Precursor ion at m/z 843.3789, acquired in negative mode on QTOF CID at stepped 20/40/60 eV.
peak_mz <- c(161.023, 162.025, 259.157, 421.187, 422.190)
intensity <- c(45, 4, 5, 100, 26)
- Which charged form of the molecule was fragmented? [2M-H]-
- what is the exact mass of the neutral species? 422.1930
- What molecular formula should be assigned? C21H25F3N4O2
- What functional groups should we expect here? amide, benzene ring, piperidine, trifluoromethyl
- Inferred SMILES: CC(C)(Oc1ccc(C(F)(F)F)cc1)C(=O)N1CCCC(c2n[nH]c(C3CC3)n2)C1
